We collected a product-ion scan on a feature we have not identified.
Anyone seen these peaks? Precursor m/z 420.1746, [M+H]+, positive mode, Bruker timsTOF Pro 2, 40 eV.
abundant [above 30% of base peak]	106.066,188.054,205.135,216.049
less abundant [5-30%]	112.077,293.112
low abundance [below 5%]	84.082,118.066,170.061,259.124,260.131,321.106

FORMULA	C24H25N3O2S
GROUPS	amide, lactam, benzene ring, thiazole
SMILES	Cc1cccc(-c2nc(CC(=O)Nc3cccc(CN4CCCCC4=O)c3)cs2)c1
